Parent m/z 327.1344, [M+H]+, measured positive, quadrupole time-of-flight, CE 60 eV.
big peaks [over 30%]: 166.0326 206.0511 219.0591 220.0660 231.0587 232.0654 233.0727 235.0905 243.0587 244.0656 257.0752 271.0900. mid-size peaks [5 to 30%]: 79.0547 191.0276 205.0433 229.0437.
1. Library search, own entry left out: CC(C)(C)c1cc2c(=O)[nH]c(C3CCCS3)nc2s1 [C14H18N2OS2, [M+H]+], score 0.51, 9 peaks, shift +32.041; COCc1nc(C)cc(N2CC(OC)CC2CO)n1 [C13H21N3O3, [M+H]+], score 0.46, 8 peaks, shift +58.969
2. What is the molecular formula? C16H20F2N2OS
3. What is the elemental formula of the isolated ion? C16H21F2N2OS+
4. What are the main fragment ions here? 231.0587 C12H11N2OS+; 220.0660 C11H12N2OS+; 206.0511 C10H10N2OS+
5. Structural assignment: CC(C)(C)c1cc2c(=O)[nH]c(C3CCCC(F)(F)C3)nc2s1
